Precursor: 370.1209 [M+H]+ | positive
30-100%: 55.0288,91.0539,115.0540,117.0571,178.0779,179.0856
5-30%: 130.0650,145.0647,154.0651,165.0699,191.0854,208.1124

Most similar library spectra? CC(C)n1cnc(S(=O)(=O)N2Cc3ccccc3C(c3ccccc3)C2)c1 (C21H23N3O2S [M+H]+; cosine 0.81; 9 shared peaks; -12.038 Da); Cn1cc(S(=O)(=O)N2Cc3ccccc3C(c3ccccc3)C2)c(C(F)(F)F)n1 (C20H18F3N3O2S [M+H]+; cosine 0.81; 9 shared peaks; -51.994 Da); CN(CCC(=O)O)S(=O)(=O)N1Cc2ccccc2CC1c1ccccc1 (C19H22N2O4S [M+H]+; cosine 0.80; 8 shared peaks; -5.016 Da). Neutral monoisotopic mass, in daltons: 369.1147. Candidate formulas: C12H13F6N7 (-0.1 ppm), C19H19N3O3S (-3.0 ppm), C15H22ClF2NO5 (-5.0 ppm); 53 CHNOPSFCl formulas within 5 ppm. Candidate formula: C19H19N3O3S. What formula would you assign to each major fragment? 208.1124 C15H14N+; 179.0856 C14H11+; 178.0779 C14H10+; 130.0650 C9H8N+; 117.0571 C8H7N+; 115.0540 C9H7+; 91.0539 C7H7+; 55.0288 C2H3N2+. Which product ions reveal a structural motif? 91.0539 = benzyl/tropylium. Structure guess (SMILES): O=S(=O)(c1c(N)noc1C)N1Cc2ccccc2C(c2ccccc2)C1. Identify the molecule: 5-methyl-4-[(4-phenyl-1,2,3,4-tetrahydroisoquinolin-2-yl)sulfonyl]-1,2-oxazol-3-amine. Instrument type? Orbitrap ID-X. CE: NCE 60.
